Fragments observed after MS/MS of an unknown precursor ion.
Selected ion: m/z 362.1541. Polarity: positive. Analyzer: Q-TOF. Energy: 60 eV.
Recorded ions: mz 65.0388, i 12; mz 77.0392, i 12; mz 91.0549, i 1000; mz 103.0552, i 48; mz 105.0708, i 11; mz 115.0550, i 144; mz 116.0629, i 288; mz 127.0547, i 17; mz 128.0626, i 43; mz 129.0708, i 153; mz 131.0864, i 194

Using [M+H]+, the arithmetic 362.1541 - 1.0073 gives 361.1468 Da for M.
77 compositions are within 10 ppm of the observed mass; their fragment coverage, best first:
C26H19NO +0.4 ppm, 100%
C18H23N3O3S +2.2 ppm, 100%
C21H19F4N +4.0 ppm, 100%
C19H16FN7 +4.7 ppm, 100%
C18H23N3O3S or C26H19NO? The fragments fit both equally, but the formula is C18H23N3O3S (+2.2 ppm, RDBE 9).
Assigned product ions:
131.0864 C10H11+, loss of C8H13N3O3S
129.0708 C10H9+, loss of C8H15N3O3S
116.0629 C9H8+, loss of C9H16N3O3S
115.0550 C9H7+, loss of C9H17N3O3S
103.0552 C8H7+, loss of C10H17N3O3S
91.0549 C7H7+, loss of C11H17N3O3S; benzyl/tropylium
Cleavage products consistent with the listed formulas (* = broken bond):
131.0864 *c1ccc2c(c1)CCCC2
129.0708 *c1ccc2c(c1)CCCC2
Our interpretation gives N-[5-(cyclopentylmethyl)-1,3,4-oxadiazol-2-yl]-5,6,7,8-tetrahydronaphthalene-2-sulfonamide (C18H23N3O3S): O=S(=O)(Nc1nnc(CC2CCCC2)o1)c1ccc2c(c1)CCCC2
